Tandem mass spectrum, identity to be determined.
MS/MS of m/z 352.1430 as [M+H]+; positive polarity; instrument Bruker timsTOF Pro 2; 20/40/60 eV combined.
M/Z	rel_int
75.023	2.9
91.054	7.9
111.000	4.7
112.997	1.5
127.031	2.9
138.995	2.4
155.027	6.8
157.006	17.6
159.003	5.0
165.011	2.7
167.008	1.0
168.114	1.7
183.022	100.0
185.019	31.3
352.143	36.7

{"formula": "C17H22ClN3O3", "smiles": "O=C1NCCN1C1CCCN(Cc2cc3c(cc2Cl)OCCO3)C1", "name": "1-{1-[(7-chloro-2,3-dihydro-1,4-benzodioxin-6-yl)methyl]piperidin-3-yl}imidazolidin-2-one"}
